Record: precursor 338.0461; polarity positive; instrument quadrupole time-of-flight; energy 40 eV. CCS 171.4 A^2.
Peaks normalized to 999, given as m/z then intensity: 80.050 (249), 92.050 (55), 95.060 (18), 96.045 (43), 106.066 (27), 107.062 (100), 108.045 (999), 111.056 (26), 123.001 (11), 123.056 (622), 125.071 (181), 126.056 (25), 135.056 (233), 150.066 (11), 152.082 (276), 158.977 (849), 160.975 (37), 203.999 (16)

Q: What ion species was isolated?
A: [M+H]+
Q: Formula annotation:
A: C15H13Cl2N3O2
Q: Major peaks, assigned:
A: 158.977 C7H5Cl2+, 152.082 C7H10N3O+, 135.056 C7H7N2O+, 125.071 C6H9N2O+, 123.056 C6H7N2O+, 108.045 C6H6NO+, 96.045 C5H6NO+, 80.050 C5H6N+
Q: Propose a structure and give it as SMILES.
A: c1cc(Cl)c(Cl)c(CC(=O)N2CCc3nc[nH]c(=O)c3C2)c1
